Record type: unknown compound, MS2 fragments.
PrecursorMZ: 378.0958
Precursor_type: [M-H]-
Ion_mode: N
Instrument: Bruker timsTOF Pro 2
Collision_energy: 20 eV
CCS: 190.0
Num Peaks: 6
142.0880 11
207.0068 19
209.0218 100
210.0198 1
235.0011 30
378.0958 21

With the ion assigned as [M-H]-, the free molecule has mass 378.0958 + 1.0073 = 379.1031.
Accurate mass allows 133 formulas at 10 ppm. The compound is C17H21N3O3S2 (+1.7 ppm, 9 rings plus double bonds).
The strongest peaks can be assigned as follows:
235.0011 C10H7N2OS2-, loss of C7H13NO2
209.0218 C9H9N2S2-, loss of C8H11NO3
207.0068 C9H7N2S2-, loss of C8H13NO3
142.0880 C7H12NO2-, loss of C10H8N2OS2
With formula C17H21N3O3S2, the structure that explains the spectrum is C(Sc1ncnc2sc(C)c(C)c12)C(=O)OCC(=O)NC1CCCC1.
